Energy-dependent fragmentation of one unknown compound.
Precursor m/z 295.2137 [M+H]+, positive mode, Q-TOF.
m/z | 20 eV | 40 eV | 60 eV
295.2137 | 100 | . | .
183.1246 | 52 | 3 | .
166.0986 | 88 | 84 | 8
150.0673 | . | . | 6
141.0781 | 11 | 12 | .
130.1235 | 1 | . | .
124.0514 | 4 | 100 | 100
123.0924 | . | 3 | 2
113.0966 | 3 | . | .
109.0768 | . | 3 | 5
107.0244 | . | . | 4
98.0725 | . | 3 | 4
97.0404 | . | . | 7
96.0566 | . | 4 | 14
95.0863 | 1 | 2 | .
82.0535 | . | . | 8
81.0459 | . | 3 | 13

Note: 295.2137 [C15H27N4O2+] is the top peak at low CE, replaced by 124.0514 [C5H6N3O+] once the energy is high.
Which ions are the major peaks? 183.1246 C8H15N4O+; 166.0986 C8H12N3O+; 141.0781 C5H9N4O+; 124.0514 C5H6N3O+; 96.0566 C4H6N3+; 81.0459 C4H5N2+. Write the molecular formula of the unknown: C15H26N4O2. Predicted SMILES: CCC1(NC(=O)Nc2cn(C)nc2C(C)C)CCOCC1.
